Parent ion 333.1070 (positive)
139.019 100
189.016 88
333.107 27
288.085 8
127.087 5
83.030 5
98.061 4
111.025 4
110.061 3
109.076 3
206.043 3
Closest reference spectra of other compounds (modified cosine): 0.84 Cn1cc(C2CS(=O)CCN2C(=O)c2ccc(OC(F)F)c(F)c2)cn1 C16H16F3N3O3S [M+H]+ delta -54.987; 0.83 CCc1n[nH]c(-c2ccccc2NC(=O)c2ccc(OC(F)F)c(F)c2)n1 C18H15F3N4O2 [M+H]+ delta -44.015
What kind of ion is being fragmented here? [M+H]+
Elemental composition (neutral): C14H15F3N2O4
Which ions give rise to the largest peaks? 288.085 C13H13F3NO3+; 189.016 C8H4F3O2+; 139.019 C7H4FO2+; 127.087 C6H11N2O+; 98.061 C5H8NO+; 83.030 C5H4F+
Losses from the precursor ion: CH3NO (formamide (or NH3 + CO)) to 288.085
Report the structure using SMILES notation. NC(=O)C1(O)CCN(C(=O)c2ccc(OC(F)F)cc2F)CC1
MS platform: Bruker timsTOF Pro 2
Collision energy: stepped 20/40/60 eV
Collision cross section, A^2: 172.9
